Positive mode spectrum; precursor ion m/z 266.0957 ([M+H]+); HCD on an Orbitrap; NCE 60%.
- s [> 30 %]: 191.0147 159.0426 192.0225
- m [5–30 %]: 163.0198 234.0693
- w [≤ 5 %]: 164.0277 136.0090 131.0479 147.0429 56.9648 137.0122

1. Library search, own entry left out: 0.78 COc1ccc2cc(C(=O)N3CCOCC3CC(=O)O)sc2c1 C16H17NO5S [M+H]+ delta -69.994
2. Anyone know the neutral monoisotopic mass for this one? 265.0885
3. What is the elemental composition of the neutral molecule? C12H15N3O2S
4. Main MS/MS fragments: 192.0225 C8H6N3OS+, 191.0147 C8H5N3OS+, 159.0426 C8H5N3O+
5. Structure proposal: CCCSc1ccc2nc(NC(=O)OC)[nH]c2c1
6. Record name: albendazole
